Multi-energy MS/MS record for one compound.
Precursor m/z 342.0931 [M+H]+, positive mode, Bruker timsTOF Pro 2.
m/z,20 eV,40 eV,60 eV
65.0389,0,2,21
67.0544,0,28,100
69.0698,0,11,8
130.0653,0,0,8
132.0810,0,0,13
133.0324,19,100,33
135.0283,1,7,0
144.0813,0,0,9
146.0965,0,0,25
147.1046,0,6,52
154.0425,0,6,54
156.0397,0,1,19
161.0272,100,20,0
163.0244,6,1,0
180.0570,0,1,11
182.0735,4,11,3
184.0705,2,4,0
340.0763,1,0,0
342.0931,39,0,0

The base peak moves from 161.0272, C6H9O3S+, at the lowest energy to 67.0544, C5H7+, at the highest.
Fragments	182.0735 C10H13ClN+, 180.0570 C10H11ClN+, 161.0272 C6H9O3S+, 154.0425 C8H9ClN+, 147.1046 C10H13N+, 146.0965 C10H12N+, 133.0324 C5H9O2S+, 132.0810 C9H10N+
Formula	C16H20ClNO3S
Smiles	Cc1ccc(Cl)c2c1N(C(=O)C1CCS(=O)(=O)CC1)CCC2
Name	4-(5-chloro-8-methyl-1,2,3,4-tetrahydroquinoline-1-carbonyl)-1lambda6-thiane-1,1-dione
